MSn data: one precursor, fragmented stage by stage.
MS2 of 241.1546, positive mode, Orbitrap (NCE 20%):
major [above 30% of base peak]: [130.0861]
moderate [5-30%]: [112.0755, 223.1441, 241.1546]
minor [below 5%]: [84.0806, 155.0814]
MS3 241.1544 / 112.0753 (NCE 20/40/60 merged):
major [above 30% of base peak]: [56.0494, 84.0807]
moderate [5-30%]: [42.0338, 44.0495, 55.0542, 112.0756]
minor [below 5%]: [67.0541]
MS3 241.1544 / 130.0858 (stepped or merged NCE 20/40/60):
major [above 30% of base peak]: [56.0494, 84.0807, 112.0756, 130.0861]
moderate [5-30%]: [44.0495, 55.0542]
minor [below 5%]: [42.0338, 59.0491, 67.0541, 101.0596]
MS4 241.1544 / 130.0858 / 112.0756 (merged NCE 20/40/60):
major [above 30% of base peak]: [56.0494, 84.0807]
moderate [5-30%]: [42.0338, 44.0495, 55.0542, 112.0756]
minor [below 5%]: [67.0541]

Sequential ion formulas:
C12H21N2O3+, minus C6H11NO2 gives C6H10NO+
C12H21N2O3+, minus C6H9NO gives C6H12NO2+, minus H2O gives C6H10NO+
Fragmented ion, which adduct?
[M+H]+
Formula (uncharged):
C12H20N2O3
So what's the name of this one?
1-(cyclopentylcarbamoyl)piperidine-3-carboxylic acid
What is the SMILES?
O=C(O)C1CCCN(C(=O)NC2CCCC2)C1
